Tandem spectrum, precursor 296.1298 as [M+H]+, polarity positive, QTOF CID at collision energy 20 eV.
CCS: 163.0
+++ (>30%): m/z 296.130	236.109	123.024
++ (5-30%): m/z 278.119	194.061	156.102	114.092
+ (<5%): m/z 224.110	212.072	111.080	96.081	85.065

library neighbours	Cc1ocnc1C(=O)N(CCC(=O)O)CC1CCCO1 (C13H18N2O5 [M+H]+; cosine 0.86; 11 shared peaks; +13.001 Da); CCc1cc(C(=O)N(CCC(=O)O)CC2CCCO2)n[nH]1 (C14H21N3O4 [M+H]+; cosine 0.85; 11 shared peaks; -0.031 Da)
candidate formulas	C15H18FNO4 (+1.8 ppm), C12H23Cl2N3O (+2.4 ppm), C11H17N7OS (+3.4 ppm); 26 CHNOPSFCl formulas within 10 ppm
formula	C15H18FNO4
smiles	O=C(O)CCN(CC1CCCO1)C(=O)c1cccc(F)c1
